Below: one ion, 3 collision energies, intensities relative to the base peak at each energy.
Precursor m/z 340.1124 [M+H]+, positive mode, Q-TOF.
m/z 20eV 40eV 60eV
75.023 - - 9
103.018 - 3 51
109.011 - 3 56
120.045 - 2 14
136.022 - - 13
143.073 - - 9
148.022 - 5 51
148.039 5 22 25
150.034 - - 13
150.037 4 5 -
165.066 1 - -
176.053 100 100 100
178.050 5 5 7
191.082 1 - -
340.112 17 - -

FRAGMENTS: 176.053 C10H10NS+, 150.034 C11H4N+, 148.039 C8H6NO2+, 148.022 C8H6NS+, 136.022 C7H6NS+, 120.045 C7H6NO+, 103.018 C7H3O+
FORMULA: C18H17N3O2S
SMILES: CC(Cc1nc2ccccc2s1)NC(=O)c1ccc(C(N)=O)cc1
NAME: N1-[1-(1,3-benzothiazol-2-yl)propan-2-yl]benzene-1,4-dicarboxamide
